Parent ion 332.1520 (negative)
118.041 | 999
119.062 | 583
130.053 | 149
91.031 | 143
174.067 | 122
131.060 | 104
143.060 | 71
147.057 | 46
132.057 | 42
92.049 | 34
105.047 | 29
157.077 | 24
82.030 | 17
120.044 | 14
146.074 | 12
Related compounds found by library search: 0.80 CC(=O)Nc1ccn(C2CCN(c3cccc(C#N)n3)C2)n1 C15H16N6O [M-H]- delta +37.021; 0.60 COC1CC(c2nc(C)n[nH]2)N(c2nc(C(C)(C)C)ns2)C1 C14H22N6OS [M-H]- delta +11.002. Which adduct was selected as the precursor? [M-H]-. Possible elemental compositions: C19H19N5O (+0.9 ppm), C11H23N7O3S (+2.9 ppm), C9H25FN5O5P (+4.6 ppm), C16H23N5OS (-9.2 ppm), C10H22F3N5O4 (-9.3 ppm); 35 CHNOPSFCl formulas within 10 ppm. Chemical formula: C19H19N5O. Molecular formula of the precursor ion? C19H18N5O-. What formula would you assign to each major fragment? 130.053 C8H6N2-; 119.062 C7H7N2-; 118.041 C6H4N3-. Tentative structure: C#CCNC(=O)c1ccc(NCCCc2nc3ccccc3[nH]2)nc1. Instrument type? Bruker timsTOF Pro 2. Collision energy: 60 eV. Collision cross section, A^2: 189.0.
